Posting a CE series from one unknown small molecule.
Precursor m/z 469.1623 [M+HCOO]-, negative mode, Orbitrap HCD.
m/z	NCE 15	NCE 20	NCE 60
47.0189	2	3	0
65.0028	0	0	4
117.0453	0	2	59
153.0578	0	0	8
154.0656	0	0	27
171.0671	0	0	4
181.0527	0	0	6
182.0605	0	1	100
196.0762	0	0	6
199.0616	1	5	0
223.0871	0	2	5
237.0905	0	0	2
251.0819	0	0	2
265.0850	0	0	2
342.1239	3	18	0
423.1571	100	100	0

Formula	C24H20N6O2
Smiles	Cc1ccc(-c2cc(C(=O)NCc3nncn3-c3ccccc3)c3c(C)noc3n2)cc1
